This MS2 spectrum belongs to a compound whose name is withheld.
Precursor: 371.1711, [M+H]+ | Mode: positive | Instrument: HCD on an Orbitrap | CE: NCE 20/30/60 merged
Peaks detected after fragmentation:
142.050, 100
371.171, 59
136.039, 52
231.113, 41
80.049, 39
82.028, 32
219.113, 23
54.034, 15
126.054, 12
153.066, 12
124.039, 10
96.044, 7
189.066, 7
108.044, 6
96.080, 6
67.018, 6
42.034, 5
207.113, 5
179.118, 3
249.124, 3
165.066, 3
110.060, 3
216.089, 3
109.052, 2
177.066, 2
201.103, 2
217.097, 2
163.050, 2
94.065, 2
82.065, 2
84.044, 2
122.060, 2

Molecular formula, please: C19H22N4O4
Inferred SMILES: Cc1nc(C(=O)N2CC3(CCN(C(=O)c4ccn(C)c(=O)c4)C3)C2)c(C)o1
